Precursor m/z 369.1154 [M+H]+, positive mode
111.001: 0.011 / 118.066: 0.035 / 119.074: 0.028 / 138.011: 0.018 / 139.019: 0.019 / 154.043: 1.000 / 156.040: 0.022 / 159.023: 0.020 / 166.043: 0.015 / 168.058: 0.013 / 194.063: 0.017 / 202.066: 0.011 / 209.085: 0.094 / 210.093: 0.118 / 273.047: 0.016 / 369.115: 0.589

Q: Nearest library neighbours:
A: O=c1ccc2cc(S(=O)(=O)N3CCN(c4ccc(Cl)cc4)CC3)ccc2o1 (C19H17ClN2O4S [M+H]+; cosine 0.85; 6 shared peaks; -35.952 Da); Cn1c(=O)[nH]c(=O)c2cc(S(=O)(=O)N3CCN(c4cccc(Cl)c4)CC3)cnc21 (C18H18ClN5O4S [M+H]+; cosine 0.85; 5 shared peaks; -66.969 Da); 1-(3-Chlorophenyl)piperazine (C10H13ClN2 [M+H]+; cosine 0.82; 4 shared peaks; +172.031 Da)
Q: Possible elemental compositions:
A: C16H21ClN4O2S (+2.0 ppm), C10H23ClF2N4O4S (-4.2 ppm), C13H21FN2O7S (+7.5 ppm), C16H18ClFN4O3 (+8.1 ppm), C12H23ClF2O8 (+8.6 ppm); 129 CHNOPSFCl formulas within 10 ppm
Q: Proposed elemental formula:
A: C16H21ClN4O2S
Q: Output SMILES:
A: Cc1nc(S(=O)(=O)N2CCN(c3cccc(Cl)c3)CC2C)cn1C
Q: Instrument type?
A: Bruker timsTOF Pro 2
Q: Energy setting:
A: stepped 20/40/60 eV
Q: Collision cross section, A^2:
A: 180.1
